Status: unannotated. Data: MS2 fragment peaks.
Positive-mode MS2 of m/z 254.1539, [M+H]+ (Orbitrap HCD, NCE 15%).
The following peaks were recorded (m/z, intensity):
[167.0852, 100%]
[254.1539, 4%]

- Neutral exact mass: 253.1467
- Top-ranked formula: C17H19NO
- What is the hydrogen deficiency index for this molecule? 9
- Proposed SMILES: CC1C(O)CN1C(c1ccccc1)c1ccccc1
